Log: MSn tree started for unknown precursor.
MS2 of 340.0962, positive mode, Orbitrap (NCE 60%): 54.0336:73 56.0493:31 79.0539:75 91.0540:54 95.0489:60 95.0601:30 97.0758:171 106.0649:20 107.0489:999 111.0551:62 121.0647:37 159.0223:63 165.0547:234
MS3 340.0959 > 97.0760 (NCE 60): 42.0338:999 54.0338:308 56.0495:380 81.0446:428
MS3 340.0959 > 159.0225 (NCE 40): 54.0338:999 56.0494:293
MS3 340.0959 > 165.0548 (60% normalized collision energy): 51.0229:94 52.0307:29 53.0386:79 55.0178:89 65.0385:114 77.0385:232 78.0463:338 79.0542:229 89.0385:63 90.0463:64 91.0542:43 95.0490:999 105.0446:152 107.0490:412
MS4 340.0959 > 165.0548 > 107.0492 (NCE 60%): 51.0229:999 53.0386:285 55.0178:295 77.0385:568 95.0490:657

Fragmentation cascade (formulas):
C14H18N3O5S+ -(C9H9NO5S)-> C5H9N2+
C14H18N3O5S+ -(C9H11NO3)-> C5H7N2O2S+
C14H18N3O5S+ -(C5H9N3O2S)-> C9H9O3+ -(C2H2O2)-> C7H7O+
Adduct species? [M+H]+
State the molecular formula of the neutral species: C14H17N3O5S
Output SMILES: Cc1cnn(C)c1S(=O)(=O)NCc1cccc(OCC(=O)O)c1
